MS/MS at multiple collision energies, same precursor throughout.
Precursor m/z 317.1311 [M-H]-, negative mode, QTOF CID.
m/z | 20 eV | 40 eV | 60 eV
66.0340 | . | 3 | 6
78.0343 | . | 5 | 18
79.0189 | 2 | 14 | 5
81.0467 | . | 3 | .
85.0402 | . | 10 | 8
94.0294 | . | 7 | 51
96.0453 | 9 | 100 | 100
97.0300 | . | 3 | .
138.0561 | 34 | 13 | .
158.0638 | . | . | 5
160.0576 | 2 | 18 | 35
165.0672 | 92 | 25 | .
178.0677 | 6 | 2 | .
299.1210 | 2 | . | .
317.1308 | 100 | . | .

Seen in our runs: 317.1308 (C17H18FN2O3-) tops the low-energy scan, 96.0453 (C5H6NO-) tops the high-energy scan.
{"fragments": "165.0672 C8H9N2O2-, 160.0576 C10H7FN-, 138.0561 C7H8NO2-, 96.0453 C5H6NO-, 94.0294 C5H4NO-, 79.0189 C5H3O-, 78.0343 C5H4N-", "formula": "C17H19FN2O3", "smiles": "O=C(CN1CC(O)CC1c1cccc(F)c1)NCc1ccco1"}
